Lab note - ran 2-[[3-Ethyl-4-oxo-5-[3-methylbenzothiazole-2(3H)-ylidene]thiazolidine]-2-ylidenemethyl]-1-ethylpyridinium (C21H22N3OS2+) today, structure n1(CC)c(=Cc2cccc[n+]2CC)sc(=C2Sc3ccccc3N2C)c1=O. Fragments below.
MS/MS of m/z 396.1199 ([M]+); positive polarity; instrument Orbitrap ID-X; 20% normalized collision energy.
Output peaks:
(108.0806, 78);(175.1231, 248);(190.0322, 24);(207.0951, 47);(396.1195, 1000)
